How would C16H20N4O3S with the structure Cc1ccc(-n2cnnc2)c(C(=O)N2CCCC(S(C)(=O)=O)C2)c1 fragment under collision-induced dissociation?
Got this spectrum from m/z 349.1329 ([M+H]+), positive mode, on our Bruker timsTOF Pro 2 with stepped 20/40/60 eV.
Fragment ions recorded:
349.1334; 100 C16H21N4O3S+
186.0670; 65 C10H8N3O+
159.0560; 26
269.1405; 15 C15H17N4O+
172.0877; 14
104.0501; 9 C7H6N+
164.0745; 5 C6H14NO2S+
132.0663; 5
144.0455; 5 C9H6NO+
215.0935; 4 C11H11N4O+
84.0817; 3 C5H10N+
131.0622; 3
242.1293; 2 C14H16N3O+
CCS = 173.2
